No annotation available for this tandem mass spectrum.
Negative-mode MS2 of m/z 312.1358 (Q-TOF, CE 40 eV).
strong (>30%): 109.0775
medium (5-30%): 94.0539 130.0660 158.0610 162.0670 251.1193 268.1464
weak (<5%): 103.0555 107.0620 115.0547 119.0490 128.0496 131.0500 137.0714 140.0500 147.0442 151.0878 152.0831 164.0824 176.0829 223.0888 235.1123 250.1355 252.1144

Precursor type [M-H]-; M(neutral) = 312.1358 + 1.0073 = 313.1431 Da.
For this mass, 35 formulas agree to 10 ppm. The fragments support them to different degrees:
C8H21FN7O3P +1.0 ppm, 98%
C17H19N3O3 +1.4 ppm, 99%
C11H20N7O2P +4.7 ppm, 98%
C10H16FN9O2 +6.3 ppm, 98%
Fragment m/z 250.1355 (C16H16N3-) is derivable from C17H19N3O3 only; C11H20N7O2P lacks the atoms for it.
On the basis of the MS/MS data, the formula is C17H19N3O3 (+1.4 ppm; 10 rings and double bonds).
My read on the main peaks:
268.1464 C16H18N3O-, loss of carbon dioxide (CO2)
251.1193 C16H15N2O-, loss of CH3NO2
162.0670 C8H8N3O-, loss of C9H10O2
158.0610 C10H8NO-, loss of C7H10N2O2
130.0660 C9H8N-, loss of C8H10N2O3
109.0775 C6H9N2-, loss of C11H9NO3
107.0620 C6H7N2-, loss of C11H11NO3
103.0555 C8H7-, loss of C9H11N3O3
94.0539 C5H6N2-, loss of C12H12NO3
Pretty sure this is C(=O)(O)C1Cc2ccccc2CN1C(=O)c1c(C)nn(C)c1C - formula checks out as C17H19N3O3.
